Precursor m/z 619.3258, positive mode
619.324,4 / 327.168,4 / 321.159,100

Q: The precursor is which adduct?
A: [2M+Na]+
Q: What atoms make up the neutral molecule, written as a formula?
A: C18H22N2O2
Q: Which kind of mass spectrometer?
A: Bruker timsTOF Pro 2
Q: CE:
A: 20 eV
Q: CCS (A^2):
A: 251.2
